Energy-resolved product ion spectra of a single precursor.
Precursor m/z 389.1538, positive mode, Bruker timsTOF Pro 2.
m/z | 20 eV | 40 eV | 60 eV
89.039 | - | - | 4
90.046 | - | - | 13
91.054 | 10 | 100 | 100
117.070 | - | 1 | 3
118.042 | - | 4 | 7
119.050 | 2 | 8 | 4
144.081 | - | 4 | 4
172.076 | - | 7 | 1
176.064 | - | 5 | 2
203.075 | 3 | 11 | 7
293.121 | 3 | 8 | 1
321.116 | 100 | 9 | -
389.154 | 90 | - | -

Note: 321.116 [C15H15F2N4O2+] is the top peak at low CE, replaced by 91.054 [C7H7+] once the energy is high.
Adduct	[M+H]+
Fragments	321.116 C15H15F2N4O2+, 203.075 C7H9F2N4O+, 91.054 C7H7+
Formula	C18H18F2N6O2
Smiles	O=C(c1ccc(Cn2cccn2)cc1)N1CCn2c(nn(CC(F)F)c2=O)C1
